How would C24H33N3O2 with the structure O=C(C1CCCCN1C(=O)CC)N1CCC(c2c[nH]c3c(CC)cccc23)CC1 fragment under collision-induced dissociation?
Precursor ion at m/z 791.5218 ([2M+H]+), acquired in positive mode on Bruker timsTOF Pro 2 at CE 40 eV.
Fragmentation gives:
dominant (> 30 %):
168.1034 [C9H14NO2+]
intermediate (5–30 %):
140.1077 [C8H14NO+],229.1719 [C15H21N2+]
